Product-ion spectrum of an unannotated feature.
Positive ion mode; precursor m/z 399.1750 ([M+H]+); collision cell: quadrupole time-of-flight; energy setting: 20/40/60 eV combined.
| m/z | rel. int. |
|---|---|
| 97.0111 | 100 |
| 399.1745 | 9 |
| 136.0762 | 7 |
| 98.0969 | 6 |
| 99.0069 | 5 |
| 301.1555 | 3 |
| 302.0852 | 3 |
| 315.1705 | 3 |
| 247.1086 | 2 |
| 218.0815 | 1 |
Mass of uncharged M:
398.1664
Best-matching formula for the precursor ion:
C22H27N2O3S+
Fragmentation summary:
136.0762 C8H10NO+; 98.0969 C6H12N+; 97.0111 C5H5S+
Ion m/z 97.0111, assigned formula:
C5H5S+
How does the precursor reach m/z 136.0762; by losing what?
C14H17NO2S
Neutral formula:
C22H26N2O3S
RDB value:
11
Functional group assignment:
amide; lactam; methoxy; benzene ring; thiophene
Inferred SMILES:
COc1ccc(N(Cc2cccs2)C(=O)C2CC(=O)N(C3CCCC3)C2)cc1
Proposed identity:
1-cyclopentyl-N-(4-methoxyphenyl)-5-oxo-N-[(thiophen-2-yl)methyl]pyrrolidine-3-carboxamide
